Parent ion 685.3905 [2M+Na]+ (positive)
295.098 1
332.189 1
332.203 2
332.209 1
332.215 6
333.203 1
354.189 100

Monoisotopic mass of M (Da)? 331.2008. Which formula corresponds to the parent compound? C17H25N5O2. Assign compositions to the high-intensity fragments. 354.189 C17H25N5NaO2+. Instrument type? Bruker timsTOF Pro 2. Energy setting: 20 eV. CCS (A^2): 253.6.
